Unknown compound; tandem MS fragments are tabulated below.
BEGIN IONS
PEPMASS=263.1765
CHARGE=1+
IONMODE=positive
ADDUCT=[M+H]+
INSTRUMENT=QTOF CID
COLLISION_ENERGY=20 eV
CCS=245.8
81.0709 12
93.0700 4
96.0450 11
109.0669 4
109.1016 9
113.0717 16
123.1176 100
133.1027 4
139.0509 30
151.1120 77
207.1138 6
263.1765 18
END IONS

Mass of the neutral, [M+H]+ basis: 263.1765 - 1.0073 = 262.1692 Da
Q: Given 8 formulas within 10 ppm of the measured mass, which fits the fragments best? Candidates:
C15H22N2O2 +4.2 ppm, 99%
C10H23ClN6 +7.4 ppm, 58%
C10H20F2N6 -9.6 ppm, 74%
Evidence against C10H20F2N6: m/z 139.0509 is matched only by C6H7N2O2+ from C15H22N2O2.
Selected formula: C15H22N2O2 (error +4.2 ppm, RDBE 6).
My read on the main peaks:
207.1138 C11H15N2O2+, loss of C4H8
151.1120 C10H15O+, loss of C5H8N2O
139.0509 C6H7N2O2+, loss of C9H16
133.1027 C10H13+, loss of C5H10N2O2
123.1176 C9H15+, loss of C6H8N2O2
113.0717 C5H9N2O+, loss of C10H14O
109.1016 C8H13+, loss of C7H10N2O2
96.0450 C5H6NO+, loss of C10H17NO
81.0709 C6H9+, loss of C9H14N2O2
The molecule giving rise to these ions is CC(C)=CC1C(C(=O)NCc2cc(C)on2)C1(C)C (C15H22N2O2).
